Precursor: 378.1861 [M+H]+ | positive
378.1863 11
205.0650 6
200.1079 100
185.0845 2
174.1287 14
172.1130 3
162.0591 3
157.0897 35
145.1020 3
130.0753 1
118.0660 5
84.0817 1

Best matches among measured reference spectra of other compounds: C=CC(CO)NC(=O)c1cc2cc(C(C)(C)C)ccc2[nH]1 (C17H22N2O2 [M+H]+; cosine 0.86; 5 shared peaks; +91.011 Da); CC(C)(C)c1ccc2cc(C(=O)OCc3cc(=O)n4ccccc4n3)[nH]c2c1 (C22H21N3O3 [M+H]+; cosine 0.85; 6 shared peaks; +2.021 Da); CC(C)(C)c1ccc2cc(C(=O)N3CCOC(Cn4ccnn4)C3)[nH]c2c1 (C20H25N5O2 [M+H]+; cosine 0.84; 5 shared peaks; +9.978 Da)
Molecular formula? C19H27N3O3S
Main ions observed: 200.1079 C13H14NO+; 174.1287 C12H16N+; 162.0591 C6H12NO2S+; 157.0897 C11H11N+; 118.0660 C8H8N+
Name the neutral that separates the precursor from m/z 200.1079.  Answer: C6H14N2O2S
functional_groups: amide, sulfonamide, benzene ring, indole, piperidine
SMILES: CC(C)(C)c1ccc2cc(C(=O)NC3CCCN(S(C)(=O)=O)C3)[nH]c2c1
Which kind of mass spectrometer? Bruker timsTOF Pro 2
Energy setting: stepped 20/40/60 eV
Collision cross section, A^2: 194.4
